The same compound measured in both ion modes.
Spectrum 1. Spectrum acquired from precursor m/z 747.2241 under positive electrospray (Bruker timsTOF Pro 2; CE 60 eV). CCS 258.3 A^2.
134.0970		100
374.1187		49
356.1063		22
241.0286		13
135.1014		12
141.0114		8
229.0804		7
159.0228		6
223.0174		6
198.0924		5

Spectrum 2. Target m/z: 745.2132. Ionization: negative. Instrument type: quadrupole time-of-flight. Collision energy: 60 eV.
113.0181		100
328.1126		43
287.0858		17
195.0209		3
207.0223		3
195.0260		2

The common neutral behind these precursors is 373.1084 from 747.2241 as [2M+H]+, 373.1102 from 745.2132 as [2M-H]-.
Q: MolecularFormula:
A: C18H19N3O4S
Q: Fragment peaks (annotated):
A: from the [2M+H]+ precursor, 356.1063 C18H18N3O3S+; 223.0174 C9H7N2O3S+; 198.0924 C13H12NO+; 141.0114 C5H5N2OS+; 134.0970 C9H12N+
Q: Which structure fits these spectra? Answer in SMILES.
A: Cc1cccc(N2CC(C(=O)NCc3nc(C(=O)O)cs3)CC2=O)c1C
Q: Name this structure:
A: 2-({[1-(2,3-dimethylphenyl)-5-oxopyrrolidin-3-yl]formamido}methyl)-1,3-thiazole-4-carboxylic acid
